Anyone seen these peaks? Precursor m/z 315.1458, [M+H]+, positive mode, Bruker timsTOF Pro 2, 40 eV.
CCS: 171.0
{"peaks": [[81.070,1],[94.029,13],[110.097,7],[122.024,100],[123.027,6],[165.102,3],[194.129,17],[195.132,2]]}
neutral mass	314.1379
candidate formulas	C16H18N4O3 (+2.0 ppm), C14H20F2N4S (+2.7 ppm), C9H15FN10O2 (+6.9 ppm), C13H24F2O4S (+7.0 ppm); 41 CHNOPSFCl formulas within 10 ppm
formula	C16H18N4O3
fragments	194.129 C10H16N3O+, 122.024 C6H4NO2+, 110.097 C7H12N+, 94.029 C5H4NO+
smiles	Cc1noc(C23CCCC2CN(C(=O)c2ccc(O)nc2)C3)n1
